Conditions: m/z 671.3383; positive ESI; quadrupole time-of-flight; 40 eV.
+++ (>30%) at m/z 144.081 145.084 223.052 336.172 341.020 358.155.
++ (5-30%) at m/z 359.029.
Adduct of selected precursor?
[2M+H]+
exact_mass_neutral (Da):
335.1667
Molecular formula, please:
C17H25N3O2S
Q: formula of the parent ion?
C34H51N6O4S2+
Write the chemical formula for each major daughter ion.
144.081 C10H10N+
Note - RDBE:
7
Identity:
[cyclohexyl(methyl)sulfamoyl][2-(1H-indol-3-yl)ethyl]amine
Suggested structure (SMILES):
CN(C1CCCCC1)S(=O)(=O)NCCc1c[nH]c2ccccc12
